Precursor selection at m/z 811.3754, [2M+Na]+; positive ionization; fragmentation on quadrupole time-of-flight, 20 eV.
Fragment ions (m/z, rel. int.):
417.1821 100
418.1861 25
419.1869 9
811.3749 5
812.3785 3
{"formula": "C20H30N2O4S"}
